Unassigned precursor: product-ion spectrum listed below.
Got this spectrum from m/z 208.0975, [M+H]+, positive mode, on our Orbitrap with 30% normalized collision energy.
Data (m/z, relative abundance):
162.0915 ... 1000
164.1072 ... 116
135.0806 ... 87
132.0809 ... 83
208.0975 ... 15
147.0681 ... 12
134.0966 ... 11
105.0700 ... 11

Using [M+H]+, the arithmetic 208.0975 - 1.0073 gives 207.0902 Da for M.
Accurate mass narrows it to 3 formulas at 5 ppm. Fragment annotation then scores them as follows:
C8H14FNO4 -2.2 ppm, 0%
C11H13NO3 +3.3 ppm, 100%
C9H15F2NS +4.3 ppm, 0%
Evidence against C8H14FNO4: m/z 135.0806 is matched only by C9H11O+ from C11H13NO3.
Scoring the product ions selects C11H13NO3 (mass error +3.3 ppm, RDBE 6).
Working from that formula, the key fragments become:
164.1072 C10H14NO+, loss of carbon dioxide (CO2)
162.0915 C10H12NO+, loss of formic acid (or H2O + CO) (CH2O2)
135.0806 C9H11O+, loss of C2H3NO2
132.0809 C9H10N+, loss of C2H4O3
Fragment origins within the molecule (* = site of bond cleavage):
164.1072 *C1NCCc2c(OC)cccc21
162.0915 *C1NCCc2c(OC)cccc21
135.0806 *CCc1c(*)cccc1OC
132.0809 *c1cccc2c1CCNC2*
Answer: C11H13NO3, COc1cccc2c1CCNC2C(=O)O
